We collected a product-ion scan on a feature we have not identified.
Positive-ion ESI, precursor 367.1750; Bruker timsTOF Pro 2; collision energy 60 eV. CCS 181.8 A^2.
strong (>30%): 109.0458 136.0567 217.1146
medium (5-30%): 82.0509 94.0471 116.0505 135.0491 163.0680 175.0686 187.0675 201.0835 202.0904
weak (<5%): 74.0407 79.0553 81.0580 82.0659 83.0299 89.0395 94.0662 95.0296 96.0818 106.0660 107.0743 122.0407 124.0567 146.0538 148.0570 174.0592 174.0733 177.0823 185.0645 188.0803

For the [M+H]+ case the neutral comes to 367.1750 - 1.0073 = 366.1677 Da.
67 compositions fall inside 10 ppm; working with C18H21F3N4O (+2.7 ppm; RDBE 9).
Explaining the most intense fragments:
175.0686 C7H9F2N2O+, loss of C11H13FN2
163.0680 C6H9F2N2O+, loss of C12H13FN2
136.0567 C5H8F2NO+, loss of C13H14FN3
116.0505 C5H7FNO+, loss of C13H15F2N3
94.0471 C3H6F2N+, loss of C15H16FN3O
Identified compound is N-(2,2-difluoroethyl)-2-{2-[1-(4-fluorophenyl)-1H-imidazol-2-yl]-3,3-dimethylazetidin-1-yl}acetamide; C18H21F3N4O; CC1(C)CN(CC(=O)NCC(F)F)C1c1nccn1-c1ccc(F)cc1
